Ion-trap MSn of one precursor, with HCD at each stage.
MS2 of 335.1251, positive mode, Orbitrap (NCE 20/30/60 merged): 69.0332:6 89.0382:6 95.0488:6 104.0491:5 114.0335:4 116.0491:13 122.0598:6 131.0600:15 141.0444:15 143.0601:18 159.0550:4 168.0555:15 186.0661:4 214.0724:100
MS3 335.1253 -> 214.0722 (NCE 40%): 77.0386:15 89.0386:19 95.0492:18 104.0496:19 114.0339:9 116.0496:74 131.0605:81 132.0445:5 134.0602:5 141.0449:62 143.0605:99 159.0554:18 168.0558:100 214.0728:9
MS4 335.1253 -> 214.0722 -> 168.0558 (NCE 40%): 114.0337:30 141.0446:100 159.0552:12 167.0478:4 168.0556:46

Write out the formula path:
C17H15N6O2+ -(C7H7NO)-> C10H8N5O+ -(H2N2O)-> C10H6N3+
Question: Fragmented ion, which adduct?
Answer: [M+H]+
Question: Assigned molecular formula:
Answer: C17H14N6O2
Question: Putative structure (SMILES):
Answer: O=c1c2nnn(-c3ccccc3)c2ncn1Cc1cnoc1C1CC1
